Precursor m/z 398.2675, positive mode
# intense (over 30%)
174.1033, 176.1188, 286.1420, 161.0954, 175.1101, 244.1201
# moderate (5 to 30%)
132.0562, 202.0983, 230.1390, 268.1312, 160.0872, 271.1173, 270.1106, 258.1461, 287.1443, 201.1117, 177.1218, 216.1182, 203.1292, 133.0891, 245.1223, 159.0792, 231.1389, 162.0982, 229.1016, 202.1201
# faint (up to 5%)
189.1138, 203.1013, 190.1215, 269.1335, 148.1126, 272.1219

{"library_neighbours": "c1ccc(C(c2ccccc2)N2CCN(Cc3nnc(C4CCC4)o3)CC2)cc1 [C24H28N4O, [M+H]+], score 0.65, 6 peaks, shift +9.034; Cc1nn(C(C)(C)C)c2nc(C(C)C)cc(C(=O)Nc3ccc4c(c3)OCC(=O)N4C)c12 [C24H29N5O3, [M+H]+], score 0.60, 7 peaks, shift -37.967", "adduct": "[M+H]+", "neutral_mass": "397.2590", "candidate_formulas": "C21H31N7O (+3.1 ppm), C15H36FN7O2S (-8.3 ppm), C21H36FN3OS (+9.8 ppm); 37 CHNOPSFCl formulas within 10 ppm", "formula": "C21H31N7O", "fragments": "286.1420 C13H16N7O+; 268.1312 C13H14N7+; 258.1461 C12H16N7+; 203.1292 C11H15N4+; 202.0983 C11H12N3O+; 189.1138 C10H13N4+; 176.1188 C10H14N3+; 174.1033 C10H12N3+", "smiles": "Cc1nn(C(C)(C)C)c2nc(C(C)C)cc(C(=O)Nc3ncnn3C(C)(C)C)c12", "instrument": "Bruker timsTOF Pro 2", "collision_energy": "60 eV", "ccs": "206.8"}
